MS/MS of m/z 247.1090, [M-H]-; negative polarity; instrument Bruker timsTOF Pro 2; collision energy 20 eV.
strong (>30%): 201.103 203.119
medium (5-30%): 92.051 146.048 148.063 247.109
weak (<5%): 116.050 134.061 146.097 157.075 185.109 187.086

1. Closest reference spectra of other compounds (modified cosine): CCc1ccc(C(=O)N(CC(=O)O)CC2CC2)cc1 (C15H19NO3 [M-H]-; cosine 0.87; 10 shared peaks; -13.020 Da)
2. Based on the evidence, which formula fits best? C13H16N2O3
3. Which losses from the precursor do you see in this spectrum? CO2 (carbon dioxide) to 203.119; CH2O2 (formic acid (or H2O + CO)) to 201.103
4. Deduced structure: Cc1cncc(C(=O)N(CC(=O)O)CC2CC2)c1
5. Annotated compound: 2-[N-(cyclopropylmethyl)-1-(5-methylpyridin-3-yl)formamido]acetic acid
